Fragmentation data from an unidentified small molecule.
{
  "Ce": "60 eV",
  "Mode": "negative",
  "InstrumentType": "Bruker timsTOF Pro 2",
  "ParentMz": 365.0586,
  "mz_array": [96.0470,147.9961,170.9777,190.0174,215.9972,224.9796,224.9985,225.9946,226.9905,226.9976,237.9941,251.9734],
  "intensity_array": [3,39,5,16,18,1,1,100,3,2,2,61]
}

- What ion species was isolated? [M-H]-
- State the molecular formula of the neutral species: C16H16Cl2N4O2
- Structure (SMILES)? C1CN(C(C)=O)CC1C(=O)Nc1cc(-c2cc(Cl)cc(Cl)c2)[nH]n1
